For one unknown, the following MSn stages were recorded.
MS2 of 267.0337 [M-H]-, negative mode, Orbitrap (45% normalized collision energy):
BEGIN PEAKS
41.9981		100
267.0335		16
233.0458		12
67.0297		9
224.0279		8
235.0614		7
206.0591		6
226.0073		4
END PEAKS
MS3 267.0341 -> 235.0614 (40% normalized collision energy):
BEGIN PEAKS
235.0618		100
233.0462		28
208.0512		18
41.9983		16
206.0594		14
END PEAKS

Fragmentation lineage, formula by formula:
C13H7N4OS- -(S)-> C13H7N4O-
1. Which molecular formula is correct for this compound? C13H8N4OS
2. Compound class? Organoheterocyclic compounds > Benzothiazoles
3. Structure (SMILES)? O=C1Nc2ccc3ncsc3c2C1=Cc1cnc[nH]1
